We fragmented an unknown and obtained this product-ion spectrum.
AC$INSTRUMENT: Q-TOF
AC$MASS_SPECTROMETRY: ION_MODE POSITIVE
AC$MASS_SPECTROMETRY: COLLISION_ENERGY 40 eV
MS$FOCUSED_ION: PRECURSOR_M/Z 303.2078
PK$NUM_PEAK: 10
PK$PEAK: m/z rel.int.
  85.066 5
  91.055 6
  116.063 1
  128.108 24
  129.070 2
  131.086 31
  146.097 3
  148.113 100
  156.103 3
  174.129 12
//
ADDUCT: [M+H]+
FORMULA: C18H26N2O2
NAME: 2,2-dimethyl-N-[1-oxo-1-(3-phenylpyrrolidin-1-yl)propan-2-yl]propanamide
SMILES: CC(NC(=O)C(C)(C)C)C(=O)N1CCC(c2ccccc2)C1
